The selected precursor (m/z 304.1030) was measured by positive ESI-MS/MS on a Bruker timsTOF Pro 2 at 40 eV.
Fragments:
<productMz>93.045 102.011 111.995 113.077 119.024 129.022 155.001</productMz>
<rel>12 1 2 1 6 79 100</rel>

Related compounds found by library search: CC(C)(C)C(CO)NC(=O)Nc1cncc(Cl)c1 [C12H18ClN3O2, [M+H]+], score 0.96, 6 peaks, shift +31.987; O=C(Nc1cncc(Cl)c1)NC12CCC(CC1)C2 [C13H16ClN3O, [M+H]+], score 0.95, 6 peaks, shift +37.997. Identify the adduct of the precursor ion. [M+H]+. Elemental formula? C13H16ClF2N3O. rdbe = 6. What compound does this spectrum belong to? 1-(5-chloropyridin-3-yl)-3-(4,4-difluoro-1-methylcyclohexyl)urea. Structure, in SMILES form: CC1(NC(=O)Nc2cncc(Cl)c2)CCC(F)(F)CC1.
